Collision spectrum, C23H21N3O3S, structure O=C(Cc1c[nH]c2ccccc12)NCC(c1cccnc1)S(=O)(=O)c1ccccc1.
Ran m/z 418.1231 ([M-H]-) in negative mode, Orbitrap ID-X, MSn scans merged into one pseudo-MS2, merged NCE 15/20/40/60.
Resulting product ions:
[173.071, 100] C10H9N2O-
[130.066, 40] C9H8N-
[128.050, 15]
[41.998, 15] CNO-
[166.065, 5]
[146.060, 3] C9H8NO-
[168.081, 3]
[63.962, 2] O2S-
[232.042, 2] C12H10NO2S-
